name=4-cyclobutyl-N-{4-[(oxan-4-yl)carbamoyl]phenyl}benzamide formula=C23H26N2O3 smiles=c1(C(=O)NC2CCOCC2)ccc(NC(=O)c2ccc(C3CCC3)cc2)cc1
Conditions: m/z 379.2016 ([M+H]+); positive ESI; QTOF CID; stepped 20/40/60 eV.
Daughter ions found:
77.039/0.02 "C6H5+" | 103.055/0.13 "C8H7+" | 121.029/0.09 | 131.050/0.93 "C9H7O+" | 159.081/0.98 "C11H11O+" | 278.118/1.00 "C18H16NO2+" | 379.202/0.07 "C23H27N2O3+"
